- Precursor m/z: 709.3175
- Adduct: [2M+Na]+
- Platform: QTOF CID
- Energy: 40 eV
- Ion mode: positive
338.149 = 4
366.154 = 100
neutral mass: 343.1644
formula: C17H21N5O3
fragments: 366.154 C17H21N5NaO3+
